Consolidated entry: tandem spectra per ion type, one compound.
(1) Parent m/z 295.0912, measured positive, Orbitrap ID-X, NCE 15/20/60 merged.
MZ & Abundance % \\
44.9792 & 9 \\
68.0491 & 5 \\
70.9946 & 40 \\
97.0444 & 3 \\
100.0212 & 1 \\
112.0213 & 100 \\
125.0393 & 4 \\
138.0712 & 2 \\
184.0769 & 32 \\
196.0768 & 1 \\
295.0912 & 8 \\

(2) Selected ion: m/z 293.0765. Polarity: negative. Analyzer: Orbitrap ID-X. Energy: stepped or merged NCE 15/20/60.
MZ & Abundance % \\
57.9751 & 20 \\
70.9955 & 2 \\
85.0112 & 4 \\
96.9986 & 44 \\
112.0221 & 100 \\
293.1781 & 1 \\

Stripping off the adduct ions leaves 294.0839 from 295.0912 as [M+H]+; 294.0838 from 293.0765 as [M-H]-.
FORMULA: C14H15FN2O2S
FRAGMENTS: from the [M-H]- precursor, 112.0221 C5H6NS-, 96.9986 C4H3NS-
SMILES: Cc1ncc(CN(C)C(C(=O)O)c2ccccc2F)s1
